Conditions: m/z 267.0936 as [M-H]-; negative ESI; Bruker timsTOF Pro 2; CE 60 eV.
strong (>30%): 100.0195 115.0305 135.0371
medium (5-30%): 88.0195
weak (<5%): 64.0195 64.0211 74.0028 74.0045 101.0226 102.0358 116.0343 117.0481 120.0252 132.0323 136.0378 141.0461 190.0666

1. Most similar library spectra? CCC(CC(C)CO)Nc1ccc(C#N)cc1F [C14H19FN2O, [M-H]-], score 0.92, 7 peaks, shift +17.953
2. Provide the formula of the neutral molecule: C16H13FN2O
3. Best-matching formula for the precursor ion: C16H12FN2O-
4. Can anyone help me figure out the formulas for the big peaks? 135.0371 C7H4FN2-, 115.0305 C7H3N2-, 100.0195 C7H2N-, 88.0195 C6H2N-
5. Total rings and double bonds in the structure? 11
6. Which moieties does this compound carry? alcohol; aniline nitrogen; nitrile; benzene ring; aryl fluoride
7. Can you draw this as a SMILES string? N#Cc1ccc(NC2c3ccccc3CC2O)c(F)c1
